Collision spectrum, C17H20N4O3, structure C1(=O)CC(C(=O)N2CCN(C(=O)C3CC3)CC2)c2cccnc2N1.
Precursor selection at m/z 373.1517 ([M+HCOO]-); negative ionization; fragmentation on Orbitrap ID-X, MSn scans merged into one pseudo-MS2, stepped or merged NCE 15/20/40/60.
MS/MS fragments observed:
major, >30%: [44.9977 84.0453 173.0719 327.1461]
moderate, 5-30%: [41.9983 117.0458 129.0458 145.0406 147.0562 153.1032 158.0484]
minor, <5%: [98.0610 119.0614 173.0355]
